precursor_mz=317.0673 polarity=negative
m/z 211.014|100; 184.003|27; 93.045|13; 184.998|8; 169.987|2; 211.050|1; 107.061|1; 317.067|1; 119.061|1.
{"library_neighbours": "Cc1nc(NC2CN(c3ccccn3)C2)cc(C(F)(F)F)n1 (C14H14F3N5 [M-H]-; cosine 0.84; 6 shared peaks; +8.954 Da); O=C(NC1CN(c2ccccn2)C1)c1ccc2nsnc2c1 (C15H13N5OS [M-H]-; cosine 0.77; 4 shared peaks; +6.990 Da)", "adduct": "[M-H]-", "formula": "C15H12F2N4S", "rdbe": "11", "smiles": "Fc1cc(F)c2nc(NC3CN(c4ccccn4)C3)sc2c1", "instrument": "Orbitrap ID-X", "collision_energy": "NCE 45%"}
